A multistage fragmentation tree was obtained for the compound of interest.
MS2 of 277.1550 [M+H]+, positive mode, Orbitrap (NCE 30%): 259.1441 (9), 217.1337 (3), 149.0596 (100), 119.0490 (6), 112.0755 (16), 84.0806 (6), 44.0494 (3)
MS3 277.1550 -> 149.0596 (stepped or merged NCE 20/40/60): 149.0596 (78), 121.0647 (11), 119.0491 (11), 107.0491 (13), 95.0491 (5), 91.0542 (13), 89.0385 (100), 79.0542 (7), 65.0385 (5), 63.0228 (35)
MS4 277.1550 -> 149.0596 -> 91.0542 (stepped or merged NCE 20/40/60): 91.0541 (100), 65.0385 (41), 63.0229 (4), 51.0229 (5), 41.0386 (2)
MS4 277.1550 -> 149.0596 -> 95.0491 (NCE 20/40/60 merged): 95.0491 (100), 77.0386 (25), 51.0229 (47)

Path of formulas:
C15H21N2O3+ -(C6H12N2O)-> C9H9O2+ -(C2H2O2)-> C7H7+
C15H21N2O3+ -(C6H12N2O)-> C9H9O2+ -(C3H2O)-> C6H7O+
Question: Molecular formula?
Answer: C15H20N2O3
Question: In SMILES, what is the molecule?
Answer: COCc1cccc(C(=O)NC2CCCN(C)C2=O)c1
